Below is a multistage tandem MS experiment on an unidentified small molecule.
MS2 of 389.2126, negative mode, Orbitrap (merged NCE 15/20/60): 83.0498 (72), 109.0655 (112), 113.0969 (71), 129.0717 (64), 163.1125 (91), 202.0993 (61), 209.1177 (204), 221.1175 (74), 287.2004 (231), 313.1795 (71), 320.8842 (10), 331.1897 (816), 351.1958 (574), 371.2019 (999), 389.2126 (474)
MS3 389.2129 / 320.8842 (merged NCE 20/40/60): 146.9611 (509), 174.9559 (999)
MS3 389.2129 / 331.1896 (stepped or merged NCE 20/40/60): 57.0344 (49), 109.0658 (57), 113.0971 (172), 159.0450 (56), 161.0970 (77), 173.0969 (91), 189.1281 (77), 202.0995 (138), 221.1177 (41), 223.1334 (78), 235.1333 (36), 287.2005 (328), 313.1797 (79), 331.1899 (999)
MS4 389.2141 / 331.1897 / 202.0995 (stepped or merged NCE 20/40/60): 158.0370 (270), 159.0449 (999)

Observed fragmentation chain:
C20H31F2O5-, minus F2H4O gives C20H27O4-, minus C7H13O2 gives C13H14O2-
- Ionized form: [M-H]-
- Chemical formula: C20H32F2O5
- What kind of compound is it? Eicosanoids
- Which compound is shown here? Lubiprostone
- SMILES: CCCCC(F)(F)C1(O)CCC2C(CC(=O)C2CCCCCCC(=O)O)O1
